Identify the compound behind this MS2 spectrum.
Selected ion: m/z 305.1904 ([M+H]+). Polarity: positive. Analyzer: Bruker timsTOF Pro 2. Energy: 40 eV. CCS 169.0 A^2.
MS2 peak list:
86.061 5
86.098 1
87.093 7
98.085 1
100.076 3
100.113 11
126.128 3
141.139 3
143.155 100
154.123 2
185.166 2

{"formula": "C14H28N2O3S", "smiles": "CC(C)C1CN(C)CCN1C(=O)CS(=O)(=O)C(C)(C)C"}
